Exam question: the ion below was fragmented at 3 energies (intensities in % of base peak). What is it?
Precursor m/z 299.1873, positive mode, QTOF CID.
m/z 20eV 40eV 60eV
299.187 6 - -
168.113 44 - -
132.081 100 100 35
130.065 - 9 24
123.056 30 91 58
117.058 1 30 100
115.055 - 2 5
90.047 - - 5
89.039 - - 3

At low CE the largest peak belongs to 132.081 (C9H10N+); by high CE, 117.058 (C8H7N+) is largest.
adduct: [M+H]+
formula: C17H22N4O
smiles: CCN(C(=O)c1nn(C)cc1C)C1CCCc2cccnc21
